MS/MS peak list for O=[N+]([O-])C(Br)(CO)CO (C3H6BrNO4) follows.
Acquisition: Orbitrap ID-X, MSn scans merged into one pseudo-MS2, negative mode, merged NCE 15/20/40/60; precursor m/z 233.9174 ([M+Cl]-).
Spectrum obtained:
233.9165 (I=100),
118.0140 (I=29) "C3H4NO4-",
78.9182 (I=18) "Br-",
45.9931 (I=47) "NO2-"
